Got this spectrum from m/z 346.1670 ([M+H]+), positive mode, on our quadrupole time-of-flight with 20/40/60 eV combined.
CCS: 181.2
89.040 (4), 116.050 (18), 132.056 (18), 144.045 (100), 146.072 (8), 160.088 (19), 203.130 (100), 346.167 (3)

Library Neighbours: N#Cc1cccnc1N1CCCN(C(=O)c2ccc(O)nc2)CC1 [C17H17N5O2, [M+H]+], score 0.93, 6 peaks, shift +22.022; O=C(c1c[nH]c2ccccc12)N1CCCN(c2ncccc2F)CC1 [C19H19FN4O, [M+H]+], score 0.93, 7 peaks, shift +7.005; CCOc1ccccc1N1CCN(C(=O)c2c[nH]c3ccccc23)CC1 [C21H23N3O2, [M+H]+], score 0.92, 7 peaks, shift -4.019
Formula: C20H19N5O
Precursor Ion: C20H20N5O+
Name: 2-[4-(1H-indole-3-carbonyl)-1,4-diazepan-1-yl]pyridine-3-carbonitrile
Smiles: N#Cc1cccnc1N1CCCN(C(=O)c2c[nH]c3ccccc23)CC1
